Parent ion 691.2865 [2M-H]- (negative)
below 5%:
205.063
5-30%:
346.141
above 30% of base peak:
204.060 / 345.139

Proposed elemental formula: C17H22N4O2S. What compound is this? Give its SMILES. Cc1cc(C)cc(-c2nnc(NC(=O)NCC3CCC(O)C3)s2)c1. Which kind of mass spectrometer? Bruker timsTOF Pro 2. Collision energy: stepped 20/40/60 eV. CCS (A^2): 282.9.
